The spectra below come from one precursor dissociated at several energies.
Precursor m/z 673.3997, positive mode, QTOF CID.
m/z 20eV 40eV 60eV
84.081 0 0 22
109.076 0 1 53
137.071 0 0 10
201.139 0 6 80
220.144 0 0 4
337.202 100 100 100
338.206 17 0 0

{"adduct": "[2M+H]+", "fragments": "337.202 C20H25N4O+, 201.139 C13H17N2+, 137.071 C7H9N2O+, 109.076 C6H9N2+, 84.081 C5H10N+", "formula": "C20H24N4O", "smiles": "Cc1n[nH]c(C)c1CC(=O)N1CCC(c2c[nH]c3ccccc23)CC1"}
